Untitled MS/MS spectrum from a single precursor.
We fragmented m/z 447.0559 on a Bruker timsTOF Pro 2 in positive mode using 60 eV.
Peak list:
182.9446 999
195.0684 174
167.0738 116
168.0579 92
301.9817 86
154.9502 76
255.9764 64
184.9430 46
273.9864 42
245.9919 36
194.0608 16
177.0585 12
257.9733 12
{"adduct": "[M+H]+", "formula": "C20H19BrN2O5", "smiles": "O=C(O)CC1CN(C(=O)c2cccc(NC(=O)c3cccc(Br)c3)c2)CCO1", "name": "2-{4-[3-(3-bromobenzamido)benzoyl]morpholin-2-yl}acetic acid"}
